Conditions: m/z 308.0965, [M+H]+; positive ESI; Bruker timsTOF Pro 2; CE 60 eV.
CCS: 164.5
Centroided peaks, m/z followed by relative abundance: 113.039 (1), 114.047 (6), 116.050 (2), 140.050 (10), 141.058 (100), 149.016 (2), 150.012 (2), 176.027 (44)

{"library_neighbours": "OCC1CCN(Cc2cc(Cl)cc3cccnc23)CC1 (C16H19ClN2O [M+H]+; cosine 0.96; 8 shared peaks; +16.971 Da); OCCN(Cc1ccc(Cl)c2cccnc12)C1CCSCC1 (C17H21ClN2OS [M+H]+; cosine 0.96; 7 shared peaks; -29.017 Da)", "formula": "C15H15ClFN3O", "fragments": "176.027 C10H7ClN+, 140.050 C10H6N+", "rdbe": "9", "name": "(2S,4R)-1-[(6-chloroquinolin-8-yl)methyl]-4-fluoropyrrolidine-2-carboxamide", "smiles": "C1C(F)CN(Cc2cc(Cl)cc3cccnc23)C1C(N)=O"}
